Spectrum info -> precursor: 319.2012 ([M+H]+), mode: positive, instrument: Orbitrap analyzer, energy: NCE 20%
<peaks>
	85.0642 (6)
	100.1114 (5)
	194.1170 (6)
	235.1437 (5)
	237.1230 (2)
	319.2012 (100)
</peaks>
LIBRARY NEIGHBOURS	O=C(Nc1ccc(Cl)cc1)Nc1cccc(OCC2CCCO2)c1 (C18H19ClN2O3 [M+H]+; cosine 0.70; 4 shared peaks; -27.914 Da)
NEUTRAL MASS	318.1943
CANDIDATE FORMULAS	C8H24F2N8O3 (-0.1 ppm), C16H28F2N2S (-0.6 ppm), C18H26N2O3 (-1.3 ppm), C12H27N6O2P (+1.9 ppm), C15H27FN2O4 (-4.9 ppm); 10 CHNOPSFCl formulas within 5 ppm
FORMULA	C18H26N2O3
FRAGMENTS	235.1437 C13H19N2O2+, 194.1170 C11H16NO2+, 100.1114 C6H14N+, 85.0642 C5H9O+
SMILES	C1CCCCC1NC(=O)Nc1ccc(OCC2CCCO2)cc1
